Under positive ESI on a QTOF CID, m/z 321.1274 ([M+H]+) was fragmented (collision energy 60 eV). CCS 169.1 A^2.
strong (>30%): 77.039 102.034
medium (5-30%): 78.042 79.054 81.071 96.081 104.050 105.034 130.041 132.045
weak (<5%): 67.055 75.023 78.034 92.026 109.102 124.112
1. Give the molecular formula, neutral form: C16H20N2O3S
2. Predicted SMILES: C(c1noc2ccccc12)S(=O)(=O)N1CCCC1C1CCC1
